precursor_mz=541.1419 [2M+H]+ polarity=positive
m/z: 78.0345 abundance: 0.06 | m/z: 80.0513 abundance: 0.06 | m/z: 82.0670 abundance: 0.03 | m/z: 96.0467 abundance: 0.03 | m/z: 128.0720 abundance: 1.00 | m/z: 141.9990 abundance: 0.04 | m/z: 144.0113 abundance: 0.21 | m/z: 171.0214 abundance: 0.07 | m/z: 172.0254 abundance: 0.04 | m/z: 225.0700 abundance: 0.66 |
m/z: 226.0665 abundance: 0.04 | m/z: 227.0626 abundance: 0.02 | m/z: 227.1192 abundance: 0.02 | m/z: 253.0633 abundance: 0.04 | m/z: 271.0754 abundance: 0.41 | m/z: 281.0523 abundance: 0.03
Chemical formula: C11H14N2O4S. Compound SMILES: O=C(O)C1CCCN(S(=O)(=O)c2cccnc2)C1. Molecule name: 1-(pyridine-3-sulfonyl)piperidine-3-carboxylic acid. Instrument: Bruker timsTOF Pro 2. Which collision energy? 60 eV. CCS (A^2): 213.5.
